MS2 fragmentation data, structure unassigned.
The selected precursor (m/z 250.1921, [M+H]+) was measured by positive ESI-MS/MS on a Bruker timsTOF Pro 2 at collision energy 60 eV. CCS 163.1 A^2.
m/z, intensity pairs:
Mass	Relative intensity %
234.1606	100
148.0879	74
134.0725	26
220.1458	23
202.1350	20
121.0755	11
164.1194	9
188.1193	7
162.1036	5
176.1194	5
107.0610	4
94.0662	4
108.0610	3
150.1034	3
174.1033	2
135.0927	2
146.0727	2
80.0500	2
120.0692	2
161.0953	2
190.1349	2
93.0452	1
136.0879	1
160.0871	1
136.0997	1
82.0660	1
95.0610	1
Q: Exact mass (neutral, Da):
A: 249.1841
Q: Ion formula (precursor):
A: C14H24N3O+
Q: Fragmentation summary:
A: 234.1606 C13H20N3O+; 148.0879 C8H10N3+; 134.0725 C7H8N3+
Q: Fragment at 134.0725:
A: C7H8N3+
Q: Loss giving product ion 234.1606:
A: CH4
Q: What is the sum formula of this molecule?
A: C14H23N3O
Q: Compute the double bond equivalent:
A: 5
Q: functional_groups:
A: methoxy, aniline nitrogen, piperidine, pyrimidine
Q: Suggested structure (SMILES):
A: COC1CCN(c2cc(C(C)(C)C)ncn2)CC1
Q: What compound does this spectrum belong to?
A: 4-tert-butyl-6-(4-methoxypiperidin-1-yl)pyrimidine
